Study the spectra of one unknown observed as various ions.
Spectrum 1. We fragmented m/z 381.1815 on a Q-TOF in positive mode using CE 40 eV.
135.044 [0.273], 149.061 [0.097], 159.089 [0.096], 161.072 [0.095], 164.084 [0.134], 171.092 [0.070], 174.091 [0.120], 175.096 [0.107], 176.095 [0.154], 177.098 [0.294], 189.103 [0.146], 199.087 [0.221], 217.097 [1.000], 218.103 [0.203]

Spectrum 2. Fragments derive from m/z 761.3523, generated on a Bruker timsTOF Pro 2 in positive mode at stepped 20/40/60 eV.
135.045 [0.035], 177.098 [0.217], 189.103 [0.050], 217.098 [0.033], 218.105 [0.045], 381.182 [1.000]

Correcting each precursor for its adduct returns 380.1742 from 381.1815 as [M+H]+, 380.1725 from 761.3523 as [2M+H]+.
What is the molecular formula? C22H24N2O4. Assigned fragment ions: from the [2M+H]+ precursor, 381.182 C22H25N2O4+; 218.105 C12H14N2O2+; 217.098 C12H13N2O2+; 189.103 C11H13N2O+; 135.045 C8H7O2+. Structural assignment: CC1(C)Cc2cccc(OCC(=O)Nc3ccc4c(c3)CCCC(=O)N4)c2O1.
